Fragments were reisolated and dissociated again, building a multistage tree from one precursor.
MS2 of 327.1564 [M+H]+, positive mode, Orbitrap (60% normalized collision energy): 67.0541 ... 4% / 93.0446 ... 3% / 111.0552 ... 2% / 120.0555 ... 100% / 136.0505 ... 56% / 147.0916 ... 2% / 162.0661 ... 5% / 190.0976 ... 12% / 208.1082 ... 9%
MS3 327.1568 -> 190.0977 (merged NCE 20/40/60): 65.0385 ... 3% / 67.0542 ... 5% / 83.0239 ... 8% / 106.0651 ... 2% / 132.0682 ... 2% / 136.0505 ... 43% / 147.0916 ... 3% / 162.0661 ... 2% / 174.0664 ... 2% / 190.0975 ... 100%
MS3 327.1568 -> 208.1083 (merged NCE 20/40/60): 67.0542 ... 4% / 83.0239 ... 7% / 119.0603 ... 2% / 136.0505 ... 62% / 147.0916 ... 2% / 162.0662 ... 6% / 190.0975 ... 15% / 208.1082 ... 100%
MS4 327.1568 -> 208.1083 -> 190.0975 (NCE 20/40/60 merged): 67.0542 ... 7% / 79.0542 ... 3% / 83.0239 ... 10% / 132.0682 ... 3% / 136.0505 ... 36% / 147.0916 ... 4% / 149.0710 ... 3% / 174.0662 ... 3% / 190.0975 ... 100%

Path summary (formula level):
C16H19N6O2+ -(C6H7N3O)-> C10H12N3O+
C16H19N6O2+ -(C6H5N3)-> C10H14N3O2+ -(H2O)-> C10H12N3O+
Molecular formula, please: C16H18N6O2
Please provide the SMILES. C1CCC(c2cc(NC(=O)c3nccn4ccnc34)n(C)n2)CO1
